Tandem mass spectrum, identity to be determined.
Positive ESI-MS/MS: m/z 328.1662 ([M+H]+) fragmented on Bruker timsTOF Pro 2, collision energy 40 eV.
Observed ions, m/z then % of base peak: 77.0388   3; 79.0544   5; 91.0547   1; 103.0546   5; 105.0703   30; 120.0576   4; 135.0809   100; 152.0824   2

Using [M+H]+, the arithmetic 328.1662 - 1.0073 gives 327.1589 Da for M.
10 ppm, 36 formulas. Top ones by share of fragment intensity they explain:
C11H21N9OS -0.2 ppm, 100%
C15H22FN3O4 -1.6 ppm, 100%
C18H21N3O3 +1.9 ppm, 100%
C16H26NO4P -3.1 ppm, 100%
Equal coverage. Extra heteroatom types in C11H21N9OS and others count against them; C18H21N3O3 stands (+1.9 ppm, RDBE 10).
Explaining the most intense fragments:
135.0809 C9H11O+, loss of C9H11N3O2
105.0703 C8H9+, loss of C10H13N3O3
103.0546 C8H7+, loss of C10H15N3O3
79.0544 C6H7+, loss of C12H15N3O3
For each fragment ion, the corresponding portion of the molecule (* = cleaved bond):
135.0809 *C(C)c1ccccc1OC
105.0703 *c1ccccc1C(*)C
103.0546 *c1ccccc1C(*)C
79.0544 *c1ccccc1*
Taken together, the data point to CCCc1nc(-c2noc(CC(C)c3ccccc3OC)n2)co1 (C18H21N3O3).
